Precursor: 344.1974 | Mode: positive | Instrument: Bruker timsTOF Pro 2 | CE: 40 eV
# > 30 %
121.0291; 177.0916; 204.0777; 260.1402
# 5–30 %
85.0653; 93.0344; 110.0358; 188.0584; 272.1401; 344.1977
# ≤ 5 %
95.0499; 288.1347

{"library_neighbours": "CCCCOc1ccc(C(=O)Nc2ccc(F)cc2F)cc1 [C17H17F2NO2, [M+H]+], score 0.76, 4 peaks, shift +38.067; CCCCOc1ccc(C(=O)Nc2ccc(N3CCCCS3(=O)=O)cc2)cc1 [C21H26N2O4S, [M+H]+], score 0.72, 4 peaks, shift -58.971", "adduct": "[M+H]+", "neutral_mass": "343.1896", "formula": "C19H25N3O3", "groups": "amide, benzene ring, pyrazole", "smiles": "CC(C)COc1cccc(C(=O)Nc2cnn(CC3CCCO3)c2)c1"}
